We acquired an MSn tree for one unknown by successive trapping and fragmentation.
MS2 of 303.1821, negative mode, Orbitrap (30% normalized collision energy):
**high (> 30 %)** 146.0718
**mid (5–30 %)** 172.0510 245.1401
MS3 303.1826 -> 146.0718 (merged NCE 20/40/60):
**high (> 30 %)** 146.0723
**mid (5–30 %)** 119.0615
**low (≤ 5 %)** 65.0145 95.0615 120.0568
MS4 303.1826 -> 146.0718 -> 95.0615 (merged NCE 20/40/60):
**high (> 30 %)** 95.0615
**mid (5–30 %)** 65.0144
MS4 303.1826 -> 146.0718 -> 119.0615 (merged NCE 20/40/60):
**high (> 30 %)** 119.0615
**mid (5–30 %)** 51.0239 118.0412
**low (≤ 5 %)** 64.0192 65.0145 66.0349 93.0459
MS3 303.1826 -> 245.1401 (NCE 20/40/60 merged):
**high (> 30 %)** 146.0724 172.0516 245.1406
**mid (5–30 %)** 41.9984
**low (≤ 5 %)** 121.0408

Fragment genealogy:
C16H23N4O2- -(C8H15NO2)-> C8H8N3- -(C3HN)-> C5H7N2-
C16H23N4O2- -(C8H15NO2)-> C8H8N3- -(CHN)-> C7H7N2-
C16H23N4O2- -(C3H6O)-> C13H17N4O-
Precursor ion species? [M-H]-. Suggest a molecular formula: C16H24N4O2. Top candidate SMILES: C(C)CN(CC(C)(C)O)C(=O)Nc1ccn2cc(C)nc2c1.
